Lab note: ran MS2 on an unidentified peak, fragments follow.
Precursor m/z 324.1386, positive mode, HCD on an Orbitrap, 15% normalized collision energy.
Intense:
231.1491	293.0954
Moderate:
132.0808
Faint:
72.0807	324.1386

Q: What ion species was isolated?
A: [M+H]+
Q: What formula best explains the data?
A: C15H21N3O3S
Q: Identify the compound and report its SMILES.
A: CNS(=O)(=O)N1Cc2ccccc2CC1C(=O)N1CCCC1
